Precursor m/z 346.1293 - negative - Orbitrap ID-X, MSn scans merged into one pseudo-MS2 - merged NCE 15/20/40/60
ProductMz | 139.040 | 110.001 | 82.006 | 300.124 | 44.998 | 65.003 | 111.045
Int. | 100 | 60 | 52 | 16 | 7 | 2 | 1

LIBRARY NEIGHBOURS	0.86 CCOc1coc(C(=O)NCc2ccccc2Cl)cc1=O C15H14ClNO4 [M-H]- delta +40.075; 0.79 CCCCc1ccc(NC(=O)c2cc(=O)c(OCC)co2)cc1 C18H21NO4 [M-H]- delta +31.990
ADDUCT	[M+HCOO]-
NEUTRAL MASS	301.1314
FORMULA	C17H19NO4
PRECURSOR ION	C18H20NO6-
NEUTRAL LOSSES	CH2O2 (formic acid from the adduct) to 300.124
SMILES	CCOc1coc(C(=O)NCCCc2ccccc2)cc1=O
